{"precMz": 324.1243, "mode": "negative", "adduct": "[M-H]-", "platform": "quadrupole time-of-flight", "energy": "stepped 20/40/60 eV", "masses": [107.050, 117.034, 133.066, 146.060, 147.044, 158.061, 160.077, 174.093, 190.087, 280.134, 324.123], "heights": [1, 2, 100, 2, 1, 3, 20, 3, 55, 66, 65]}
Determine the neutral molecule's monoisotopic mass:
325.1314
Elemental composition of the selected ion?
C19H18NO4-
Annotate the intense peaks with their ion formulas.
280.134 C18H18NO2-, 190.087 C11H12NO2-, 160.077 C10H10NO-, 133.066 C9H9O-
Write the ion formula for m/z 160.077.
C10H10NO-
Which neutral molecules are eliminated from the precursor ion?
CO2 (carbon dioxide) to 280.134
Which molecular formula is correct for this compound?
C19H19NO4
IHD?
11
Detected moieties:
carboxylic acid; amide; benzene ring
Structure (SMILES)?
CN(Cc1ccc(C(=O)O)cc1)C(=O)C1COc2ccccc2C1
